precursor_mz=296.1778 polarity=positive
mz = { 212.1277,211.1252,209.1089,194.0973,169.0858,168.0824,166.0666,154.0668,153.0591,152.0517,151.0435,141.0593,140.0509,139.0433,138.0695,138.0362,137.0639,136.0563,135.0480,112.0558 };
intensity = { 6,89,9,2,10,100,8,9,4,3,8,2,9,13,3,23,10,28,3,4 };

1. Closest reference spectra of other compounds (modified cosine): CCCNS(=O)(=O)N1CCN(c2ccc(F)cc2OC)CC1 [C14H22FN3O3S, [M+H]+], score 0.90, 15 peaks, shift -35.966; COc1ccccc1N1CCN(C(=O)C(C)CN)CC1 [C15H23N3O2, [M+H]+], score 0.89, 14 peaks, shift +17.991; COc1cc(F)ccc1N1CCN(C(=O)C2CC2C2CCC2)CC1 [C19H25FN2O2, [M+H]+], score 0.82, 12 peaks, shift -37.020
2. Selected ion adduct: [M+H]+
3. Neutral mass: 295.1696
4. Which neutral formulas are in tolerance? C8H22FN9S (+0.8 ppm), C13H27FNO3P (-2.5 ppm), C15H22FN3O2 (+3.1 ppm); 14 CHNOPSFCl formulas within 10 ppm
5. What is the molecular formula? C15H22FN3O2
6. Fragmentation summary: 211.1252 C11H16FN2O+; 168.0824 C9H11FNO+; 139.0433 C7H6FNO+; 138.0362 C7H5FNO+; 136.0563 C8H7FN+
7. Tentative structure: CCC(N)C(=O)N1CCN(c2ccc(F)cc2OC)CC1
8. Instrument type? Bruker timsTOF Pro 2
9. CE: 40 eV
